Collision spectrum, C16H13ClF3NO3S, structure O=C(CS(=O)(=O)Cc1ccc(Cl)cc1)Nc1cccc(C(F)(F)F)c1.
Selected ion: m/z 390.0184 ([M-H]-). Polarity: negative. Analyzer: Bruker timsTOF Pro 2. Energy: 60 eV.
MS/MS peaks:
small peaks: 228.975, 139.033, 139.031
mid-size peaks: 160.042, 133.028
big peaks: 200.033, 180.027, 160.037, 103.958, 77.979, 63.963
CCS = 184.5
